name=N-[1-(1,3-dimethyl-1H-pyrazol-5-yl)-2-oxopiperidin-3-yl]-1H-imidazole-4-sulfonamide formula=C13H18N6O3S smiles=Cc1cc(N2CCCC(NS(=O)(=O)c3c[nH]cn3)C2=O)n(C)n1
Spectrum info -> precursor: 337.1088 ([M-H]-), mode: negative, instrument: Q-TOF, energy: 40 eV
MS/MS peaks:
130.9920 : 96
83.0256 : 6
67.0294 : 100
Ion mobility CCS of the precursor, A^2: 184.3
